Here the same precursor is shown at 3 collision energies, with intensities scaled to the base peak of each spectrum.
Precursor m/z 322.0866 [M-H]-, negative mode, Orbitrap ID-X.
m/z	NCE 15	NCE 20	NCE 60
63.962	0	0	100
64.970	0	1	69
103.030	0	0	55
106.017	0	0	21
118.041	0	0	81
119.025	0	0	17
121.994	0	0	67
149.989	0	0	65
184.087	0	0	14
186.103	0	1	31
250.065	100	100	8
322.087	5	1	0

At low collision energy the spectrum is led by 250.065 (C11H12N3O2S-); at high energy, 63.962 (O2S-) takes over.
Determine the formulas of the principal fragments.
250.065 C11H12N3O2S-; 149.989 C6H2N2OS-; 121.994 C5H2N2S-; 103.030 C6H3N2-; 64.970 HO2S-; 63.962 O2S-
Neutral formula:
C14H17N3O4S
Give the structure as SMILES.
N#Cc1cncc(S(=O)(=O)N(CCC(=O)O)C2CCCC2)c1
